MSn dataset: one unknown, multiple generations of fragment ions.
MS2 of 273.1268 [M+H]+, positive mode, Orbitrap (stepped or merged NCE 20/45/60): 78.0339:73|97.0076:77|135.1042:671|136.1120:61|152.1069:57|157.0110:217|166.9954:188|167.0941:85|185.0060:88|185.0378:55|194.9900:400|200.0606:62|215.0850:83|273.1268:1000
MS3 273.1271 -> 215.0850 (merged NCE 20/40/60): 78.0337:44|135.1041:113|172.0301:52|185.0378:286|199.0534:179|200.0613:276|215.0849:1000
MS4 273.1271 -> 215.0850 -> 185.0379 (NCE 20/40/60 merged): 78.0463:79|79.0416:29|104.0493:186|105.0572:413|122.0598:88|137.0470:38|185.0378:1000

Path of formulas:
C12H21N2O3S+ -(C3H6O)-> C9H15N2O2S+ -(C2H6)-> C7H9N2O2S+
formula: C12H20N2O3S
smiles: CC(O)CNS(=O)(=O)c1ccc(C(C)(C)C)nc1
